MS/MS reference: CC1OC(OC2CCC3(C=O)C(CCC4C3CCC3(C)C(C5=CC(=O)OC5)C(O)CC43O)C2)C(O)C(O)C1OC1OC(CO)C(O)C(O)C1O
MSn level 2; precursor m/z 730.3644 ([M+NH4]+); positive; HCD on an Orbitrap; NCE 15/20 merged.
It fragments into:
ABUNDANT, above 30% of base peak: 369.207 [C23H29O4+] | LESS ABUNDANT, 5-30%: 85.028 [C4H5O2+]	111.044 [C6H7O2+]	129.054 [C6H9O3+]	237.076 [C12H13O5+]	255.087 [C12H15O6+]	273.097 [C12H17O7+] | LOW ABUNDANCE, below 5%: 71.049 [C4H7O+]
